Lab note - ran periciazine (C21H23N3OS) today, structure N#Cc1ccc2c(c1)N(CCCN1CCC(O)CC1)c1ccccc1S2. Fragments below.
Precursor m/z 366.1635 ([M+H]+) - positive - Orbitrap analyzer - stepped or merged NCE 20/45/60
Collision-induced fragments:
44.0494 30
70.0649 6
98.0962 21
114.0912 100
142.1225 84
205.0763 11
237.0485 10
366.1635 42
